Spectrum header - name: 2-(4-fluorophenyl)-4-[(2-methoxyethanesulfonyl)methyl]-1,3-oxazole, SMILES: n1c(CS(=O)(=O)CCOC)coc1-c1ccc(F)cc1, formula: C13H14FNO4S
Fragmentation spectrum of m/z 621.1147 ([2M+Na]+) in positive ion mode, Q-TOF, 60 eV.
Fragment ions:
Abundant (> 30 %): [322.052 [C13H14FNNaO4S+],176.051 [C10H7FNO+],148.056 [C9H7FN+],121.044]
Less abundant (5–30 %): [101.039,148.051]
